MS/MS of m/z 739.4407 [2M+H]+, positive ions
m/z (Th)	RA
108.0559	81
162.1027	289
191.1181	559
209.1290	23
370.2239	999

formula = C20H27N5O2
precursor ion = C40H55N10O4+
smiles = CCCN(CC)c1ccc(C(=O)OC2CCN(c3cccnn3)CC2)cn1
instrument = Bruker timsTOF Pro 2
collision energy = 20/40/60 eV combined
ccs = 271.2
